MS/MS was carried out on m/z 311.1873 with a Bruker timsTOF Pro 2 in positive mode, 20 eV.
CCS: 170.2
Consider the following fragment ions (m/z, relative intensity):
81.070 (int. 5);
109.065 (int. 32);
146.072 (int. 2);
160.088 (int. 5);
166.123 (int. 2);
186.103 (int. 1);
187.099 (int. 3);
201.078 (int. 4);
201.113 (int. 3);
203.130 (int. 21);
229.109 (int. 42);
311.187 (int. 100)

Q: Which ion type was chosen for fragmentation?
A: [M+H-H2O]+
Q: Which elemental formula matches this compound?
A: C18H24N4O2
Q: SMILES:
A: CC(O)(CC(=O)N1CCCN(c2ncccc2C#N)CC1)C1CC1
